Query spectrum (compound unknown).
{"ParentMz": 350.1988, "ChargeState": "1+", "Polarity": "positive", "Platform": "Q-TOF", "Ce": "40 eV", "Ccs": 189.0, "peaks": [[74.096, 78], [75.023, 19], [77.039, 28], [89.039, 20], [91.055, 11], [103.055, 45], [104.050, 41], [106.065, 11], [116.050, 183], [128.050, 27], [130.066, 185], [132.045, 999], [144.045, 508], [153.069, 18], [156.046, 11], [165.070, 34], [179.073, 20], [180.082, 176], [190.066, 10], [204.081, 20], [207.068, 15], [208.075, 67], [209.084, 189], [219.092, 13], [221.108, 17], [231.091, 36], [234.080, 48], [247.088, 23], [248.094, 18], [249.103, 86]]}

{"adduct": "[M+H]+", "formula": "C20H23N5O", "smiles": "CCN(CC)Cc1ccccc1NC(=O)c1cccc(-n2ccnn2)c1"}
